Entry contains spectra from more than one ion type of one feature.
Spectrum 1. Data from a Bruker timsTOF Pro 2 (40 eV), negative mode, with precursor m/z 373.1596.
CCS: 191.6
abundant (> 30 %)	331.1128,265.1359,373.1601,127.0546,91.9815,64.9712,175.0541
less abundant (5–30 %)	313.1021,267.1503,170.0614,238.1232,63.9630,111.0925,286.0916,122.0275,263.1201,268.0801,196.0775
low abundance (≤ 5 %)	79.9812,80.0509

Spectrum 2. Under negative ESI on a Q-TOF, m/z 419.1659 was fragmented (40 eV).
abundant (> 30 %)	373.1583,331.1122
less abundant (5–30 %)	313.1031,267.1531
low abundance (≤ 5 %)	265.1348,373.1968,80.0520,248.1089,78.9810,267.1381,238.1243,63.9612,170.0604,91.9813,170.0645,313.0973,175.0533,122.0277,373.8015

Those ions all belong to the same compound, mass 374.1669 from 373.1596 as [M-H]-; 374.1677 from 419.1659 as [M+HCOO]-.
Question: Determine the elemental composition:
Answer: C20H26N2O3S
Question: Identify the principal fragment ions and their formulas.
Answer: from the [M-H]- precursor, 331.1128 C17H19N2O3S-; 265.1359 C17H17N2O-; 175.0541 C6H11N2O2S-; 91.9815 CH2NO2S-; 64.9712 HO2S-
Question: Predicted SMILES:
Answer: CC(C)S(=O)(=O)NCC1CCCN(C(=O)c2cccc3ccccc23)C1
